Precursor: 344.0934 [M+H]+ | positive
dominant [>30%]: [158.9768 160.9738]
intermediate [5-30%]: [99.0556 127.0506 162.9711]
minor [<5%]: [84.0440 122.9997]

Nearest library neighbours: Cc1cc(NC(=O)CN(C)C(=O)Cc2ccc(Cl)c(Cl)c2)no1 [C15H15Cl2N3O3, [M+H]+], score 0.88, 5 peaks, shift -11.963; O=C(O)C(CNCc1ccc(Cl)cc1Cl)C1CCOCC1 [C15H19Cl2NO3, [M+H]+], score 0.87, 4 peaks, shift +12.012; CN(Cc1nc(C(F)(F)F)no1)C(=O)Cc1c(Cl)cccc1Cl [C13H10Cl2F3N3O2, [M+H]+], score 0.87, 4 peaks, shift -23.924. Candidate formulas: C9H16F2N5O5P (+1.2 ppm), C15H19Cl2N3O2 (+2.0 ppm), C8H16Cl2FN9O (+6.5 ppm), C13H17N3O6S (+6.8 ppm), C16H13F4NO3 (+8.6 ppm); 90 CHNOPSFCl formulas within 10 ppm. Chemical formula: C15H19Cl2N3O2. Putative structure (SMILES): CC(C)N(Cc1ccc(Cl)c(Cl)c1)C(=O)C1(NC(N)=O)CC1. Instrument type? Bruker timsTOF Pro 2. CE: 40 eV. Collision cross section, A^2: 172.4.
